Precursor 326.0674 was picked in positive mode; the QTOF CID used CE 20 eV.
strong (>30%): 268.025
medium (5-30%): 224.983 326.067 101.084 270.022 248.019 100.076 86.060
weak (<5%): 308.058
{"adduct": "[M+H]+", "fragments": "270.022 C11H9FNO4S+, 268.025 C9H9F3NO3S+, 248.019 C9H8F2NO3S+, 224.983 C7H4F3O3S+, 101.084 C5H11NO+", "formula": "C12H14F3NO4S", "rdbe": "5", "name": "3-methyl-4-[2-(trifluoromethoxy)benzenesulfonyl]morpholine", "smiles": "CC1COCCN1S(=O)(=O)c1ccccc1OC(F)(F)F"}
